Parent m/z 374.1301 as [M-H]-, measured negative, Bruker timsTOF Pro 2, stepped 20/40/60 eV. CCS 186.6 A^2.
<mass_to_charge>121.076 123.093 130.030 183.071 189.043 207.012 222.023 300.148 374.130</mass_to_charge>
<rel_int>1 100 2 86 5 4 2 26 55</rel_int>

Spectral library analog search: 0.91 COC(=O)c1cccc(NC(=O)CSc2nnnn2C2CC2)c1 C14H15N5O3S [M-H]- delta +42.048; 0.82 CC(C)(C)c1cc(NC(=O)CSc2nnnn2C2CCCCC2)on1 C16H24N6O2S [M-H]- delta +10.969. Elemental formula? C17H21N5O3S. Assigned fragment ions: 207.012 C10H7O3S-, 183.071 C7H11N4S-. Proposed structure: O(C)C(=O)c1cccc(NC(=O)CSc2nnnn2C2CCCCC2)c1.
